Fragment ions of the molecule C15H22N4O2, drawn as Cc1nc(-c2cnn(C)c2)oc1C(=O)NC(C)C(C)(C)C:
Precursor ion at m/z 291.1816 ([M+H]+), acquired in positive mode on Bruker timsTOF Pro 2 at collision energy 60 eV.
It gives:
strong (> 30 %) at m/z 108.057,109.041,123.056.
medium (5–30 %) at m/z 81.045,93.046,95.061,107.061,109.077,119.061,120.056,122.048,134.072,149.059,164.083.
weak (≤ 5 %) at m/z 136.088,207.088.
CCS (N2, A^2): 178.3
